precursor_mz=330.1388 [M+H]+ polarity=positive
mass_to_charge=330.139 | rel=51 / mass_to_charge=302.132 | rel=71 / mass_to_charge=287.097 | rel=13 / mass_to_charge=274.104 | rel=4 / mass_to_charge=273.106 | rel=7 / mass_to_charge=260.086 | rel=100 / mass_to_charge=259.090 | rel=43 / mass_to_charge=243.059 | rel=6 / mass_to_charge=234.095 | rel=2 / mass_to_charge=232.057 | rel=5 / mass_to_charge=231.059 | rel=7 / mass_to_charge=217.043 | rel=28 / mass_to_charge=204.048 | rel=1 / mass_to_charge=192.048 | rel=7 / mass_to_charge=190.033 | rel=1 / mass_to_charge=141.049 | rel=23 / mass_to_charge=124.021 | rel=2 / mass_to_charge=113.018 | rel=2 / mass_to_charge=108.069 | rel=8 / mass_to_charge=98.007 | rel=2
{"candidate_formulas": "C16H19N5OS (+1.5 ppm), C12H19N5O6 (-6.1 ppm), C18H20ClN3O (+6.2 ppm); 45 CHNOPSFCl formulas within 10 ppm", "formula": "C16H19N5OS", "fragments": "287.097 C14H15N4OS+", "smiles": "CC(C)Oc1ccc(-c2nc(-c3cn(CCN)nn3)cs2)cc1", "instrument": "Bruker timsTOF Pro 2", "collision_energy": "20 eV", "ccs": "186.2"}
